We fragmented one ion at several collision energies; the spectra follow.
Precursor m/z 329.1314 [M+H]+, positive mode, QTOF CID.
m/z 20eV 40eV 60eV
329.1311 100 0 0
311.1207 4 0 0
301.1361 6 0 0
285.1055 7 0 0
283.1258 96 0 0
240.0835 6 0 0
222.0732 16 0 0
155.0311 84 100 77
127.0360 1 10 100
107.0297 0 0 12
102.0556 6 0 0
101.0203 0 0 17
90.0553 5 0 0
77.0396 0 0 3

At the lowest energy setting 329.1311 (C15H19F2N2O4+) is the base peak; at the highest, 127.0360 (C7H5F2+) is.
Question: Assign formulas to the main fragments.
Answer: 283.1258 C14H17F2N2O2+, 222.0732 C12H10F2NO+, 155.0311 C8H5F2O+, 127.0360 C7H5F2+, 107.0297 C7H4F+
Question: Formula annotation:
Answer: C15H18F2N2O4
Question: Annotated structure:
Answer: Cc1cc(F)c(C(=O)N2CC(O)C(N(C)CC(=O)O)C2)cc1F
